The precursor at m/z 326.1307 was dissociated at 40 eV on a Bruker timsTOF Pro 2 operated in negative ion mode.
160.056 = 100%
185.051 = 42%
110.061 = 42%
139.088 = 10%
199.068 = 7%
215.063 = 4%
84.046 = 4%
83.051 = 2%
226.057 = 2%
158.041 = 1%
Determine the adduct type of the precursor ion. [M-H]-. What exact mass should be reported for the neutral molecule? 327.1383. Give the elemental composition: C18H18FN3O2. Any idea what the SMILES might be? c1(-c2ccc(F)cc2)c[nH]cc1C(=O)N1CC(NC(=O)C2CC2)C1.
